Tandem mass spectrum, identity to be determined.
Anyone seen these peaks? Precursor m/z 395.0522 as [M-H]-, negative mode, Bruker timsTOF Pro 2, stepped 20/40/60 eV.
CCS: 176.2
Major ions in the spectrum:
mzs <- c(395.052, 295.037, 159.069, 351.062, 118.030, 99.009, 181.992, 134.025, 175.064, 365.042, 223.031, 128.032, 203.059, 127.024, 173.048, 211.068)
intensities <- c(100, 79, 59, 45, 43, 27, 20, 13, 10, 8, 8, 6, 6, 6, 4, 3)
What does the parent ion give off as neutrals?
CO2 (carbon dioxide) to 351.062
Formula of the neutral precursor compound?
C17H14F2N2O5S
Name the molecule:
1-{4-[(2,6-difluorophenyl)sulfamoyl]phenyl}-5-oxopyrrolidine-3-carboxylic acid
Deduced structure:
O=C(O)C1CC(=O)N(c2ccc(S(=O)(=O)Nc3c(F)cccc3F)cc2)C1
